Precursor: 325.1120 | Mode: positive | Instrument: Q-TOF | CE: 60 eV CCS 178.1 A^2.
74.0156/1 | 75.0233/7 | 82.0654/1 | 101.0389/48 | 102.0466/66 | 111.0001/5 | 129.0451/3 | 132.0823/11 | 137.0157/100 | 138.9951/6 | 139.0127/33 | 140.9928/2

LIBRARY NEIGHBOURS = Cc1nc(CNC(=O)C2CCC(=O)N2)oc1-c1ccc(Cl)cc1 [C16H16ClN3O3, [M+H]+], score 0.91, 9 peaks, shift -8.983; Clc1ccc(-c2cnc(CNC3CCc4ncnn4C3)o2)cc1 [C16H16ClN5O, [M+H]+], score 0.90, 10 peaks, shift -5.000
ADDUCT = [M+H]+
NEUTRAL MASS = 324.1041
FORMULA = C16H18ClFN2O2
PRECURSOR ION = C16H19ClFN2O2+
SMILES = Cc1nc(CN2CC(F)CC2CO)oc1-c1ccc(Cl)cc1
